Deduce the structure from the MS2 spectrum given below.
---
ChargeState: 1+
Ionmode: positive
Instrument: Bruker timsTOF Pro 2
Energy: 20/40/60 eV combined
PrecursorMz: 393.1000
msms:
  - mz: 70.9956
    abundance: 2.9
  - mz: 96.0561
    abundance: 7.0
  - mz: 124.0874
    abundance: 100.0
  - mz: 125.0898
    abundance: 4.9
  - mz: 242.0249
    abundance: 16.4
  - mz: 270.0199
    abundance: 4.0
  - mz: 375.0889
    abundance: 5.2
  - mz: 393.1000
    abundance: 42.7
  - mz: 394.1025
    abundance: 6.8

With [M+H]+ as the ion type, we get M = 393.1000 - 1.0073 = 392.0927.
Formula: C18H15F3N4OS, +2.2 ppm, RDBE 12 (one of 186 candidates at 10 ppm).
Formulas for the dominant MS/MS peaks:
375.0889 C18H14F3N4S+, loss of water (H2O)
270.0199 C12H7F3NOS+, loss of C6H9N3
242.0249 C11H7F3NS+, loss of C7H9N3O
124.0874 C6H10N3+, loss of C12H6F3NOS
96.0561 C4H6N3+, loss of C14H10F3NOS
Annotated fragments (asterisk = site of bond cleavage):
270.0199 *C(=O)Cc1csc(-c2ccc(C(F)(F)F)cc2)n1
242.0249 *Cc1csc(-c2ccc(C(F)(F)F)cc2)n1
124.0874 *Nc1cc2n(n1)CCC2
Structure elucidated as O=C(Cc1csc(-c2ccc(C(F)(F)F)cc2)n1)Nc1cc2n(n1)CCC2; its formula is C18H15F3N4OS.
